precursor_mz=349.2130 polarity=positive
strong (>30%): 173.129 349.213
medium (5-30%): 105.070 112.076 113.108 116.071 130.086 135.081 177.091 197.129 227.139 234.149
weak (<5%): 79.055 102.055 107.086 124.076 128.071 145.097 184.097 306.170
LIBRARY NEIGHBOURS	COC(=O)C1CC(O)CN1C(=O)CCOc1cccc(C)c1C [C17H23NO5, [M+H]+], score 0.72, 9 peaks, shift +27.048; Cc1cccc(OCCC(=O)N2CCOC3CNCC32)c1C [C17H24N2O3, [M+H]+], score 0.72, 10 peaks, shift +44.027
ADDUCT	[M+H]+
FORMULA	C19H28N2O4
FRAGMENTS	173.129 C8H17N2O2+, 135.081 C9H11O+, 105.070 C8H9+
SMILES	COC(=O)CN1CCCN(C(=O)CCOc2cccc(C)c2C)CC1
NAME	methyl 2-{4-[3-(2,3-dimethylphenoxy)propanoyl]-1,4-diazepan-1-yl}acetate
INSTRUMENT	Bruker timsTOF Pro 2
COLLISION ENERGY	stepped 20/40/60 eV
CCS	174.6
